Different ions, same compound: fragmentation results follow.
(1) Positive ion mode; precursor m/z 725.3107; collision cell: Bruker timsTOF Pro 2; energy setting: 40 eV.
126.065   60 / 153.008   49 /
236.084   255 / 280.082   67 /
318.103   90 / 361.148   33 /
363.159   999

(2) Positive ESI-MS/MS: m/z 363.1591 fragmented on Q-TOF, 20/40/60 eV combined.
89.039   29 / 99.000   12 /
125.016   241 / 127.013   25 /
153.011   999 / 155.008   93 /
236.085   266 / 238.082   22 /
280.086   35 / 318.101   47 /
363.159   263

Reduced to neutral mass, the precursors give 362.1517 from 725.3107 as [2M+H]+; 362.1518 from 363.1591 as [M+H]+.
{"formula": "C18H23ClN4O2", "fragments": "from the [M+H]+ precursor, 318.101 C16H17ClN3O2+, 236.085 C13H15ClNO+, 153.011 C8H6ClO+, 125.016 C7H6Cl+", "smiles": "Cc1ccc(C(=O)N2CCCCC2c2nnc(CN(C)C)o2)cc1Cl", "name": "({5-[1-(3-chloro-4-methylbenzoyl)piperidin-2-yl]-1,3,4-oxadiazol-2-yl}methyl)dimethylamine"}
